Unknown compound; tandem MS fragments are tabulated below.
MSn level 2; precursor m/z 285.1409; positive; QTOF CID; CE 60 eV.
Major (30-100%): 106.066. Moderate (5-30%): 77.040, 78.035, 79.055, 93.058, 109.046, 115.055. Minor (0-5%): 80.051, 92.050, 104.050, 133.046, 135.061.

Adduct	[M+H]+
Formula	C17H17FN2O
Smiles	O=C(NCCc1cccnc1)C1(c2ccc(F)cc2)CC1
